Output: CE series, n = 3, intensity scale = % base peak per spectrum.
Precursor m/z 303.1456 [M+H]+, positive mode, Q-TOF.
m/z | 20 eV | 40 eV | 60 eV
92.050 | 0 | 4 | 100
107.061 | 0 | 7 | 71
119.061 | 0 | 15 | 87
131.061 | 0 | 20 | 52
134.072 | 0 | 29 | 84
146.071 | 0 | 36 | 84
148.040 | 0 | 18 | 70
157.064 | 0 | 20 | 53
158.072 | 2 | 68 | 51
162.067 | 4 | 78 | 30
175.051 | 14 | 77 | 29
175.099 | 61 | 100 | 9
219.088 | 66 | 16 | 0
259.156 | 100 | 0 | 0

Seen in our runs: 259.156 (C14H19N4O+) tops the low-energy scan, 92.050 (C6H6N+) tops the high-energy scan.
{"formula": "C15H18N4O3", "smiles": "c12cc(NCc3noc(CCCC)n3)ccc1oc(=O)n2C", "name": "5-{[(5-butyl-1,2,4-oxadiazol-3-yl)methyl]amino}-3-methyl-2,3-dihydro-1,3-benzoxazol-2-one"}
